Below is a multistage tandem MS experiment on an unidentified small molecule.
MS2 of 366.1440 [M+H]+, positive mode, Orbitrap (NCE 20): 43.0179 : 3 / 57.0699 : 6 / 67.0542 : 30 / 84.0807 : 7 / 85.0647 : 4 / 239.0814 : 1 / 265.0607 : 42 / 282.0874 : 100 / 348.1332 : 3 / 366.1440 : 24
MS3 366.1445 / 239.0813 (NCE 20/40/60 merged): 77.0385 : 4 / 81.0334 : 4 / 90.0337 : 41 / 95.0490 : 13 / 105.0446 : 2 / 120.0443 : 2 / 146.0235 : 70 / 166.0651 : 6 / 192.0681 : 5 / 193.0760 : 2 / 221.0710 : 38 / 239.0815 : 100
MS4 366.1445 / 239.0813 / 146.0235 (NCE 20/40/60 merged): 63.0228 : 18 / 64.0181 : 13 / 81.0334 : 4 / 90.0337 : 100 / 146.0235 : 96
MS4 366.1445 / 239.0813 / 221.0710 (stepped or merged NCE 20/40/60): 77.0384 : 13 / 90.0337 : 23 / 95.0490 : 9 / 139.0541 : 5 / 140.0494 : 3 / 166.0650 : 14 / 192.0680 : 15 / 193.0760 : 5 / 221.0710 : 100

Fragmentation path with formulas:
C20H20N3O4+, minus C6H9NO2 gives C14H11N2O2+, minus C6H7N gives C8H4NO2+
C20H20N3O4+, minus C6H9NO2 gives C14H11N2O2+, minus H2O gives C14H9N2O+
Q: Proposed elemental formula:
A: C20H19N3O4
Q: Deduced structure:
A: O=C(NC(CO)C1CC1)c1ccc2c(=O)n(-c3ccccc3)c(=O)[nH]c2c1
